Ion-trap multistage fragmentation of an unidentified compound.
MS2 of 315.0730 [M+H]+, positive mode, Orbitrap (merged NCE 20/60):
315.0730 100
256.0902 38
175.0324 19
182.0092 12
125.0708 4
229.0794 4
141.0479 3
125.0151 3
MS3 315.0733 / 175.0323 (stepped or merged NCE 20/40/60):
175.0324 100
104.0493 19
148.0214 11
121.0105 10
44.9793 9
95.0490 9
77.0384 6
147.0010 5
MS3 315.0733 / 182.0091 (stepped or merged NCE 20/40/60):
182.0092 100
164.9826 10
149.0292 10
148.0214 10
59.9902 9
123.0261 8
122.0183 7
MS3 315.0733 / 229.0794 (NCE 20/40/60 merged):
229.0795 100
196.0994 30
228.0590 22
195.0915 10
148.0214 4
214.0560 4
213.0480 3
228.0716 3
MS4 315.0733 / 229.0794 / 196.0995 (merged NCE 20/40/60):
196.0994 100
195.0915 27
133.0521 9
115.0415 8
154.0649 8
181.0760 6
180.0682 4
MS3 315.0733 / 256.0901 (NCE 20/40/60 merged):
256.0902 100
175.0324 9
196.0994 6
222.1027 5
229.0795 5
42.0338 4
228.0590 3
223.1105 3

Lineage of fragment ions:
C15H15N4S2+, minus C6H8N2S gives C9H7N2S+
C15H15N4S2+, minus CHNS gives C14H14N3S+
FORMULA	C15H14N4S2
SMILES	Cc1cc(C)nc(Sc2ncnc3sc4c(c23)CCC4)n1
